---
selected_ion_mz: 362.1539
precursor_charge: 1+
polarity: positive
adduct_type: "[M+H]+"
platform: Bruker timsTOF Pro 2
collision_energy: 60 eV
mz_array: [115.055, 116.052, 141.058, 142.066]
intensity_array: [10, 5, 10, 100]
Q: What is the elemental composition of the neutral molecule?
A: C18H23N3O3S
Q: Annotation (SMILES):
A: CC(C)CC1C(=O)NCCN1S(=O)(=O)Cc1cccc2cccnc12
